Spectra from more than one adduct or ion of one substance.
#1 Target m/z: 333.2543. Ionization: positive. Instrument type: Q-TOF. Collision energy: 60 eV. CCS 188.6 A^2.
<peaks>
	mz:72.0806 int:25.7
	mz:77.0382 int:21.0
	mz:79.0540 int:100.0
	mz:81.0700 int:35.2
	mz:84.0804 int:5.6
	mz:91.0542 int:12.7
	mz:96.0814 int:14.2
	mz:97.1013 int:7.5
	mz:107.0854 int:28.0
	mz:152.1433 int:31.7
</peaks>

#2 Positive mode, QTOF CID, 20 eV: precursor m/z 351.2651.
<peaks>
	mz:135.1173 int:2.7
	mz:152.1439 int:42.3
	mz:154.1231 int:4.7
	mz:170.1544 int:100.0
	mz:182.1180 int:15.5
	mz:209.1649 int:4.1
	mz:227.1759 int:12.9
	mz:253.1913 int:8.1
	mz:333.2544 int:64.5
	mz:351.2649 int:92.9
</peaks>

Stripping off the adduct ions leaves 350.2576 from 333.2543 as [M+H-H2O]+, 350.2578 from 351.2651 as [M+H]+.
{"formula": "C20H34N2O3", "fragments": "from the [M+H-H2O]+ precursor, 152.1433 C10H18N+, 107.0854 C8H11+, 81.0700 C6H9+, 79.0540 C6H7+, 72.0806 C4H10N+", "smiles": "CC1(C)CN(C(=O)CNC(=O)CCC2CCCC2)CC2(CCCC2)O1", "name": "3-cyclopentyl-N-(2-{7,7-dimethyl-6-oxa-9-azaspiro[4.5]decan-9-yl}-2-oxoethyl)propanamide"}
